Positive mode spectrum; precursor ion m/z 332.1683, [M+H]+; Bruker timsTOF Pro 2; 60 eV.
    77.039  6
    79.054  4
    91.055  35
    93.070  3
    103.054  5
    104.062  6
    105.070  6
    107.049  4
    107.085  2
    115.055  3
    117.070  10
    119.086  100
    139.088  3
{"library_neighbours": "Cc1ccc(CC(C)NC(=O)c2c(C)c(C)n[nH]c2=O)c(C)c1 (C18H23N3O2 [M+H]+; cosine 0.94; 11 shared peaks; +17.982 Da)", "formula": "C19H25NO2S", "fragments": "119.086 C9H11+; 117.070 C9H9+; 105.070 C8H9+; 104.062 C8H8+; 91.055 C7H7+", "diagnostic_ions": "91.055 = benzyl/tropylium, 77.039 = phenyl", "smiles": "c1cc(S(C)(=O)=O)ccc1CNC(C)Cc1ccc(C)cc1C", "name": "[1-(2,4-dimethylphenyl)propan-2-yl][(4-methanesulfonylphenyl)methyl]amine"}
